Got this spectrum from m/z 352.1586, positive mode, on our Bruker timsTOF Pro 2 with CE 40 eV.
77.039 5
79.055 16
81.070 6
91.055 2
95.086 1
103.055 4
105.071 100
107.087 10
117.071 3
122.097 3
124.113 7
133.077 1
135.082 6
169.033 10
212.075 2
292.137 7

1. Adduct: [M+H]+
2. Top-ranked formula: C18H25NO4S
3. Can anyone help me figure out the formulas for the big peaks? 292.137 C16H22NO2S+, 169.033 C8H9O2S+, 135.082 C9H11O+, 124.113 C8H14N+, 107.087 C8H11+, 105.071 C8H9+, 81.070 C6H9+, 79.055 C6H7+
4. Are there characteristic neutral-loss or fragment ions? 77.039 = phenyl
5. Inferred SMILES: COC(=O)C1CC2CCCCC2N1S(=O)(=O)c1cc(C)ccc1C
6. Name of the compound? methyl 1-(2,5-dimethylbenzenesulfonyl)-octahydro-1H-indole-2-carboxylate
